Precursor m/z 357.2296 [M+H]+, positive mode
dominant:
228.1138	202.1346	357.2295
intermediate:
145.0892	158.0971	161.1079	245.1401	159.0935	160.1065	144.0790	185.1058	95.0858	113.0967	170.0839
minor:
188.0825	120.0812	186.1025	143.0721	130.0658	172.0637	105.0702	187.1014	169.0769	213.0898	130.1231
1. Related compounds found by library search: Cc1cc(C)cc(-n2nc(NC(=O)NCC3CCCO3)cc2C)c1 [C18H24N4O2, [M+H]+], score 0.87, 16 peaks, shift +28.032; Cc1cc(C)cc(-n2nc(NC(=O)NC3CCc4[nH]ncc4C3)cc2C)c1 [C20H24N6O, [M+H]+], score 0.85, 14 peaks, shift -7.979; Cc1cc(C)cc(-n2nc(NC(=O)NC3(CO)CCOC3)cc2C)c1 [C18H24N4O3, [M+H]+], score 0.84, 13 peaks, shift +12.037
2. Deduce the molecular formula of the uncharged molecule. C20H28N4O2
3. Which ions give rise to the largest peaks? 245.1401 C13H17N4O+, 228.1138 C13H14N3O+, 202.1346 C12H16N3+, 113.0967 C7H13O+, 95.0858 C7H11+
4. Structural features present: urea, benzene ring, pyrazole
5. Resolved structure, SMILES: Cc1cc(C)cc(-n2nc(NC(=O)NC(C)C3CCOCC3)cc2C)c1
6. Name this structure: 3-[1-(3,5-dimethylphenyl)-5-methyl-1H-pyrazol-3-yl]-1-[1-(oxan-4-yl)ethyl]urea
7. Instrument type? Bruker timsTOF Pro 2
8. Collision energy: stepped 20/40/60 eV
9. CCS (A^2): 201.3
